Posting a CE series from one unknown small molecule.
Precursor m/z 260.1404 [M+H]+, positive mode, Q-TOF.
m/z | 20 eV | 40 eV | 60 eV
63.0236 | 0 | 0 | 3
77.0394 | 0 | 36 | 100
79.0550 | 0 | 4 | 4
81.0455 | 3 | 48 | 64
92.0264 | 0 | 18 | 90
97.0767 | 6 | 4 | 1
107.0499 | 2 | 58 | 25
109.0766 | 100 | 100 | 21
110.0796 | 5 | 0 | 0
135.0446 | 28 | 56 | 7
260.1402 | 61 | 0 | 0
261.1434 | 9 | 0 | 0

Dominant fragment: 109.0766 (C6H9N2+) at low energy, 77.0394 (C6H5+) at high energy.
{"fragments": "135.0446 C8H7O2+, 109.0766 C6H9N2+, 107.0499 C7H7O+, 81.0455 C4H5N2+, 77.0394 C6H5+", "formula": "C14H17N3O2", "smiles": "O(C)c1cccc(C(=O)NCc2nccn2CC)c1"}
